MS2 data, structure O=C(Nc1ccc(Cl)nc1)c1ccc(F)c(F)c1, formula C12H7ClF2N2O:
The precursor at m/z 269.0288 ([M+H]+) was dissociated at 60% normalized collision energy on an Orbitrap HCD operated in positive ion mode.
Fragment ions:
[129.0211:19] [C5H6ClN2+]
[130.0051:19]
[131.0300:6]
[141.0143:100] [C7H3F2O+]
[141.0258:29]
[178.0462:7]
